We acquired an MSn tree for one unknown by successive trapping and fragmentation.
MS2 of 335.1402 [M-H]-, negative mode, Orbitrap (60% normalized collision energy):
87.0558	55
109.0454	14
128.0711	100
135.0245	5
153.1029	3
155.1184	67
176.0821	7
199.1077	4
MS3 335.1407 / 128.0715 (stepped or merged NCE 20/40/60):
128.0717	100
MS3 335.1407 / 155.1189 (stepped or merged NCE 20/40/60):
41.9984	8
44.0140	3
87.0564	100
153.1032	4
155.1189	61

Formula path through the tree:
C17H20FN2O4-, minus C11H10FNO2 gives C6H10NO2-
C17H20FN2O4-, minus C9H5FO3 gives C8H15N2O-
1. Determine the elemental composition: C17H21FN2O4
2. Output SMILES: CN(CC(=O)N1CCCC(C(=O)O)C1)C(=O)Cc1ccccc1F
